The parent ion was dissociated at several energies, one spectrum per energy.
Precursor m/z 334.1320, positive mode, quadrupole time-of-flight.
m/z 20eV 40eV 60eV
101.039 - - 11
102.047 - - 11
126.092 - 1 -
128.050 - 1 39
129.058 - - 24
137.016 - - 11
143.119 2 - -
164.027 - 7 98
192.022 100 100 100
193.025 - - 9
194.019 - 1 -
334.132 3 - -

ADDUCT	[M+H]+
FRAGMENTS	192.022 C10H7ClNO+, 164.027 C9H7ClN+, 129.058 C9H7N+, 128.050 C9H6N+
FORMULA	C17H20ClN3O2
SMILES	Cc1[nH]c2ccc(Cl)cc2c1C(=O)NC1CCC(=O)NC1(C)C
NAME	5-chloro-N-(2,2-dimethyl-6-oxopiperidin-3-yl)-2-methyl-1H-indole-3-carboxamide
